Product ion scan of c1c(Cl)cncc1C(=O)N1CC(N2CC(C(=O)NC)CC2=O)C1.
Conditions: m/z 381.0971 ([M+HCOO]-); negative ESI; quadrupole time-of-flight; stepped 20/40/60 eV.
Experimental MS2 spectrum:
**tall [above 30% of base peak]** 112.0407 [C5H6NO2-]
**medium [5-30%]** 84.0455 [C4H6NO-], 335.0908 [C15H16ClN4O3-]
**short [below 5%]** 124.0392 [C6H6NO2-]
Ion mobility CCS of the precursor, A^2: 186.9
